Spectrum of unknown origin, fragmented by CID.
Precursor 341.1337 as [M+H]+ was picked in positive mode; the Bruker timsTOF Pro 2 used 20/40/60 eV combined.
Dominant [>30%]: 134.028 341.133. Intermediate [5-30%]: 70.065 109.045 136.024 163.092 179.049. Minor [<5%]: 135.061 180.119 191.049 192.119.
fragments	180.119 C11H15FN+, 163.092 C11H12F+, 134.028 C4H8NO2S+, 109.045 C7H6F+, 70.065 C4H8N+
formula	C16H21FN2O3S
rdbe	7
smiles	O=C(CN1CCCS1(=O)=O)N1CCCC1Cc1cccc(F)c1
